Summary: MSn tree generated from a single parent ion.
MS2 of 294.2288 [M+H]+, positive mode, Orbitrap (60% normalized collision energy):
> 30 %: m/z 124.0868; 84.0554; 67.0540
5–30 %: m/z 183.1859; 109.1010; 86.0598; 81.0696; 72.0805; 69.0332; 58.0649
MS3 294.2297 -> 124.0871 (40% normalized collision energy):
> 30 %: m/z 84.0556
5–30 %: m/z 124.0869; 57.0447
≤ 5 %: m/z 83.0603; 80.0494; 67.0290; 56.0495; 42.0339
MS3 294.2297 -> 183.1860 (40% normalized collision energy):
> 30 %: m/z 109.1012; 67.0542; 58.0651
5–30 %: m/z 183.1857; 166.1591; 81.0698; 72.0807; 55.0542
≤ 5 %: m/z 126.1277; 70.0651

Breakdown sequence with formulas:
C15H28N5O+ -(C9H18N2O)-> C6H10N3+
C15H28N5O+ -(C4H5N3O)-> C11H23N2+
formula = C15H27N5O
smiles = CC(C)(C(=O)NCC1CCC(CN)CC1)n1ccc(N)n1
